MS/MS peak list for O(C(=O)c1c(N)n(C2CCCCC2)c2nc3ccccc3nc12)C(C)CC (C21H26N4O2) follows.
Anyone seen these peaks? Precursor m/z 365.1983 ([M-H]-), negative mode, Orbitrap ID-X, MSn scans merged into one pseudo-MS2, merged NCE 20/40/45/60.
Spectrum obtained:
365.1965 21
291.1238 38
265.1446 17
227.0563 8
209.0460 100
208.0382 7
183.0669 5
180.0435 7
158.0354 22
65.9983 7
65.0142 8
41.9983 14
